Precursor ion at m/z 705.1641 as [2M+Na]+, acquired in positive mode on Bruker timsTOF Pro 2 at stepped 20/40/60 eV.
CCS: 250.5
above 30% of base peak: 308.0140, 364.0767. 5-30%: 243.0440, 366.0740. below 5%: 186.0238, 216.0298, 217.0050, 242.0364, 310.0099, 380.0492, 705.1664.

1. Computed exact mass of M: 341.0868
2. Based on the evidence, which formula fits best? C14H19N3O3S2
3. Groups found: amide; sulfone; thiophene; pyrazole
4. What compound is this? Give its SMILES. CC(C)(C)S(=O)(=O)CCNC(=O)c1cc(-c2cccs2)n[nH]1
